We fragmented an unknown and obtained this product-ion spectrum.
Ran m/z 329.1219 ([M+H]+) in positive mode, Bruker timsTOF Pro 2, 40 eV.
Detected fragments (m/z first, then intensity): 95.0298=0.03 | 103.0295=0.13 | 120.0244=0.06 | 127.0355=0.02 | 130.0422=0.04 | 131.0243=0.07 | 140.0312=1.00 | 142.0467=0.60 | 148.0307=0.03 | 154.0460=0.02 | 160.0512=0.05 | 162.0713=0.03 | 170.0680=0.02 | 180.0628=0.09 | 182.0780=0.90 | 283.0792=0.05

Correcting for [M+H]+, the parent compound comes out at 329.1219 - 1.0073 = 328.1146 Da.
Formula: C17H14F2N4O, +3.2 ppm, RDBE 12 (one of 59 candidates at 10 ppm).
With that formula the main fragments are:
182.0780 C10H10F2N+, loss of C7H5N3O
180.0628 C10H8F2N+, loss of C7H7N3O
142.0467 C7H6F2N+, loss of C10H9N3O
140.0312 C7H4F2N+, loss of C10H11N3O
131.0243 C7H3N2O+, loss of C10H12F2N2
120.0244 C7H3FN+, loss of C10H12FN3O
103.0295 C6H3N2+, loss of C11H12F2N2O
Cleavage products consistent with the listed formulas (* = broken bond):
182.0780 *C1CCN(c2c(F)cccc2F)C1
180.0628 *C1CCN(c2c(F)cccc2F)C1
131.0243 *C(=O)c1ccc(C#N)cn1
103.0295 *c1ccc(C#N)cn1
Annotation: N#Cc1ccc(C(=O)NC2CCN(c3c(F)cccc3F)C2)nc1, C17H14F2N4O
